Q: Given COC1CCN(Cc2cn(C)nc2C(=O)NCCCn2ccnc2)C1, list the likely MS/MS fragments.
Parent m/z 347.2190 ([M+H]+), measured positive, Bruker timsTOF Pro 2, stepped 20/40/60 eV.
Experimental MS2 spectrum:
big peaks (>30%): 189.0779 [C9H9N4O+] 347.2195 [C17H27N6O2+] | mid-size peaks (5-30%): 123.0559 [C6H7N2O+] 150.0669 [C7H8N3O+] 178.0984 [C9H12N3O+] 229.1102 [C12H13N4O+] 246.1356 [C12H16N5O+] 279.1823 [C14H23N4O2+]
CCS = 175.1
